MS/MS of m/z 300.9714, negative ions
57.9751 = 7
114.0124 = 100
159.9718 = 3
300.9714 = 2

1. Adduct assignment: [M-H]-
2. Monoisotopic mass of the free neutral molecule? 301.9796
3. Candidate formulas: C11H5F2O6P (-1.7 ppm), C9H8ClN4O2PS (-2.4 ppm), C10H8Cl2N4OS (-3.0 ppm), C10H3N6O2PS (+3.6 ppm); 33 CHNOPSFCl formulas within 5 ppm
4. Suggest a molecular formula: C10H8Cl2N4OS
5. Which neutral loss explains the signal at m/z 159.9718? C4H3N3OS
6. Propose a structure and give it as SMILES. Cc1nnc(NC(=O)Nc2ccc(Cl)c(Cl)c2)s1
7. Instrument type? Orbitrap ID-X
8. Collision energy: 20% (normalized)
